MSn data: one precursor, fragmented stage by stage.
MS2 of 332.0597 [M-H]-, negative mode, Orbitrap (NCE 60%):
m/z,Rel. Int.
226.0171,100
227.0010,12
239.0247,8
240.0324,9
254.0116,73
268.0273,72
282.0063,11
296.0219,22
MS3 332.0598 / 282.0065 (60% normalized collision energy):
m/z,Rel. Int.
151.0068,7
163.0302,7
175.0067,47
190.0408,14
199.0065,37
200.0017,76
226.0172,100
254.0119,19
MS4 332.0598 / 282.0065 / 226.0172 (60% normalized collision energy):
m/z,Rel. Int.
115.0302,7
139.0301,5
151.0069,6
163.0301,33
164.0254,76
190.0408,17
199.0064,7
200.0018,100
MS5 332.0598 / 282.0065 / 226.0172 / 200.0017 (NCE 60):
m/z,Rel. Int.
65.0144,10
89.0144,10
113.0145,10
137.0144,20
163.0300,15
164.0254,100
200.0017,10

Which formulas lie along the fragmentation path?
C16H12ClFN3O2-, minus C2H7F gives C14H5ClN3O2-, minus C2O2 gives C12H5ClN3-, minus C2H2 gives C10H3ClN3-
Write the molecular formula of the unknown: C16H13ClFN3O2
Which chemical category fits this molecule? Organoheterocyclic compounds > Diazanaphthalenes > Benzodiazines
Top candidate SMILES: c1cc(Cl)cc(F)c1Nc1ncnc2cc(OC)c(OC)cc12
